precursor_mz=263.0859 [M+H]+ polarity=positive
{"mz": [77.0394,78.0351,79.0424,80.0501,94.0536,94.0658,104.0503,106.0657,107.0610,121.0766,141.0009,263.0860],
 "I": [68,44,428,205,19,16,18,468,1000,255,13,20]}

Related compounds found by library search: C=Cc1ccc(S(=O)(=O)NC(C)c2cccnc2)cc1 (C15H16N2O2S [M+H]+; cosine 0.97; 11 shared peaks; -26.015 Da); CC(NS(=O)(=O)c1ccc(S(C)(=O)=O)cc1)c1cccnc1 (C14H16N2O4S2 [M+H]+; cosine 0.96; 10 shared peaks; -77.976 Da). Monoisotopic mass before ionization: 262.0776. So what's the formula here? C13H14N2O2S. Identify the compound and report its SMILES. CC(NS(=O)(=O)c1ccccc1)c1cccnc1. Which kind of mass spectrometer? Bruker timsTOF Pro 2. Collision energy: 40 eV. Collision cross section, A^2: 161.3.
